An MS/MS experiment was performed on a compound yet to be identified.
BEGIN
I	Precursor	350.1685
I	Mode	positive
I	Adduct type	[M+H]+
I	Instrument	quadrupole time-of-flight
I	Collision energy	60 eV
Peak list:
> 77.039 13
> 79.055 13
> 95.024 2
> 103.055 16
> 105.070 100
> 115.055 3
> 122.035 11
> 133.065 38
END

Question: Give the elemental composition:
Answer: C18H21F2N3O2
Question: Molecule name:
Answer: 5-(difluoromethyl)-N-(3,4-dihydro-2H-1-benzopyran-4-yl)-1-(2-methylpropyl)-1H-pyrazole-4-carboxamide
Question: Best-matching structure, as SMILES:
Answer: CC(C)Cn1ncc(C(=O)NC2CCOc3ccccc32)c1C(F)F
